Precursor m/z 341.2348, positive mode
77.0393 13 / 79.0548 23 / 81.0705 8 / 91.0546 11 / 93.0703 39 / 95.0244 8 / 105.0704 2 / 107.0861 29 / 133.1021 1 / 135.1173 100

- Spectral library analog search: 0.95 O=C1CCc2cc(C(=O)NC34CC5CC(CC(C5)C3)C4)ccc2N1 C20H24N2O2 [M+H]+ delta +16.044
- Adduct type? [M+H]+
- Possible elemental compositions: C20H28N4O (+3.6 ppm), C10H26F2N10O (+4.7 ppm), C20H36S2 (+4.9 ppm), C16H34ClFN2O2 (-5.2 ppm), C14H33FN4O2S (-9.7 ppm); 19 CHNOPSFCl formulas within 10 ppm
- Provide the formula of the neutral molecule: C20H28N4O
- Interpreted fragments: 135.1173 C10H15+; 107.0861 C8H11+; 93.0703 C7H9+
- Compound: N-(adamantan-1-yl)-N-(2-cyanoethyl)-1-(propan-2-yl)-1H-pyrazole-5-carboxamide
- What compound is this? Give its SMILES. CC(C)n1nccc1C(=O)N(CCC#N)C12CC3CC(CC(C3)C1)C2
- MS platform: Bruker timsTOF Pro 2
- CE: 60 eV
